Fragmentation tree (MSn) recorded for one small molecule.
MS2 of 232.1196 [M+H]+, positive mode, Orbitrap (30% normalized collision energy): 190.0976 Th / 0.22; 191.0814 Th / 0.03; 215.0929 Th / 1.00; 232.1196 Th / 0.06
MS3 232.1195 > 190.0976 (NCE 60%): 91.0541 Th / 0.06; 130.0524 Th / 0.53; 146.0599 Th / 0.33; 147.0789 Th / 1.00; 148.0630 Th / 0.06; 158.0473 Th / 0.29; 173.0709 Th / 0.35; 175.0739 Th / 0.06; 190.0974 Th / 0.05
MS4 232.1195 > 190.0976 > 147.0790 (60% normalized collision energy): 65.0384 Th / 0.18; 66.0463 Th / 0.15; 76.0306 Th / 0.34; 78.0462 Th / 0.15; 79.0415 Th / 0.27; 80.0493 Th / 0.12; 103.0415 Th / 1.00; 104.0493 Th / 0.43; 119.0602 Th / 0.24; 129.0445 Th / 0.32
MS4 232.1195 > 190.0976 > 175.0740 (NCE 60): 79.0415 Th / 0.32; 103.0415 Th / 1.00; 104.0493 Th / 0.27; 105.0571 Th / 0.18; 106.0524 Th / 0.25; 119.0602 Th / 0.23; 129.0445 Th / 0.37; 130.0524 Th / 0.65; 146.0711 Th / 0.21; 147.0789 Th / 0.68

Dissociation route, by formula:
C11H14N5O+ -(CH2N2)-> C10H12N3O+ -(C2H3O)-> C8H9N3+
C11H14N5O+ -(CH2N2)-> C10H12N3O+ -(CH3)-> C9H9N3O+
formula: C11H13N5O
name: MPO-IN-28
smiles: COc1ccc2c(C)nc(N=C(N)N)nc2c1
